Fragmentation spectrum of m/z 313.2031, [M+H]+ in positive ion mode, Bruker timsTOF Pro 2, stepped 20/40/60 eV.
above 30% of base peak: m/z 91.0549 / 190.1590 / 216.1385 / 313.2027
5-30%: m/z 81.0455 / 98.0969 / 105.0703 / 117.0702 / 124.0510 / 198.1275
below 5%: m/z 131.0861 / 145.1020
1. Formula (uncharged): C18H24N4O
2. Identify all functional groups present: urea; benzene ring; piperidine; pyrazole
3. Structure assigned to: 4,4-dimethyl-3-phenyl-N-[(1H-pyrazol-3-yl)methyl]piperidine-1-carboxamide
4. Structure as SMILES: CC1(C)CCN(C(=O)NCc2cc[nH]n2)CC1c1ccccc1
